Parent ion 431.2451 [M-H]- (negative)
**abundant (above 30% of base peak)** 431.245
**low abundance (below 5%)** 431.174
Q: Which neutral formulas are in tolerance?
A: C26H32N4O2 (-0.3 ppm), C18H34ClFN8O (-1.0 ppm), C18H36N6O4S (+1.2 ppm); 42 CHNOPSFCl formulas within 5 ppm
Q: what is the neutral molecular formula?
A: C26H32N4O2
Q: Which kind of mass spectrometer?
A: Orbitrap ID-X
Q: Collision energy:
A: NCE 20
